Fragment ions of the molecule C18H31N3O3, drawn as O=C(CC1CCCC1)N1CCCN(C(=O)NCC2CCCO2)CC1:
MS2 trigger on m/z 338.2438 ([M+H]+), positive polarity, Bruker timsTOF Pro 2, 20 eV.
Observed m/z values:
338.244 | 1.000 C18H32N3O3+; 211.181 | 0.781 C12H23N2O+; 101.108 | 0.256 C5H13N2+; 228.171 | 0.069 C11H22N3O2+; 127.087 | 0.048 C6H11N2O+
